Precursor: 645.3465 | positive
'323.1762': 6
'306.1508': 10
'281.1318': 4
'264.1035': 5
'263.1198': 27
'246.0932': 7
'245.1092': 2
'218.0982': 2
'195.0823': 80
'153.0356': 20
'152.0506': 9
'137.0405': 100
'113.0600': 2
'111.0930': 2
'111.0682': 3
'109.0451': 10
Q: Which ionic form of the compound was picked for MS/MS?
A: [2M+H]+
Q: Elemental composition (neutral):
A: C17H23FN2O3
Q: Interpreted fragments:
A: 323.1762 C17H24FN2O3+; 264.1035 C14H15FNO3+; 152.0506 C8H7FNO+; 109.0451 C7H6F+
Q: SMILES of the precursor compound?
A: N1C(=O)CCC(NC(=O)c2ccc(F)c(COC(C)C)c2)C1C
Q: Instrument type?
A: Bruker timsTOF Pro 2
Q: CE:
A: 60 eV
Q: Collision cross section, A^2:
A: 233.9
